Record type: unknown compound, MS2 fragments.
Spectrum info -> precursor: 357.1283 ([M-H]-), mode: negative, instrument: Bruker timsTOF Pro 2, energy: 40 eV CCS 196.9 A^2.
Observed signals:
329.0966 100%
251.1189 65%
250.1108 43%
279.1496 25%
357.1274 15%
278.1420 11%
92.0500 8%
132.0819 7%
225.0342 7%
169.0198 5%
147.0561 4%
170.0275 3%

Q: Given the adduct [M-H]-, what is the neutral mass? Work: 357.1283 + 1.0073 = 358.1356 Da.
Candidates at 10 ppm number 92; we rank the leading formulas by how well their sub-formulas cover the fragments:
C10H24FN6O3PS +1.0 ppm, 96%
C19H22N2O3S +1.3 ppm, 95%
C14H17F3N6O2 -2.6 ppm, 86%
C17H16F2N6O +0.6 ppm, 84%
C9H18ClF3N10 -0.2 ppm, 83%
Parsimony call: C19H22N2O3S (+1.3 ppm, RDBE 10) beats C10H24FN6O3PS, which covers the fragments equally but needs more heteroatom kinds.
The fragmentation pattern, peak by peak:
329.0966 C17H17N2O3S-, loss of ethylene (C2H4)
279.1496 C18H19N2O-, loss of CH2O2S
278.1420 C18H18N2O-, loss of CH3O2S
251.1189 C16H15N2O-, loss of C3H6O2S
250.1108 C16H14N2O-, loss of C3H7O2S
132.0819 C9H10N-, loss of C10H11NO3S
92.0500 C6H6N-, loss of C13H15NO3S
Verdict: CS(=O)(=O)Nc1ccc(C(=O)NCC2(c3ccccc3)CCC2)cc1 (formula C19H22N2O3S).
